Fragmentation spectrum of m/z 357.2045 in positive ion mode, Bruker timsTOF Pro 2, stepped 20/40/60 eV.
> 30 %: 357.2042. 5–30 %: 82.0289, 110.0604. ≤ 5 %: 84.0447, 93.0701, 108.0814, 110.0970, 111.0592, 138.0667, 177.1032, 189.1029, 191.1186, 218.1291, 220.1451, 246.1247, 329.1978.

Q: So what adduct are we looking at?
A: [M+H]+
Q: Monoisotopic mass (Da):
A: 356.1961
Q: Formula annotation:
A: C18H24N6O2
Q: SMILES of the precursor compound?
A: CCn1nnc(C)c1C(=O)N1CC2CCCC2(c2nnc(C3CC3)o2)C1
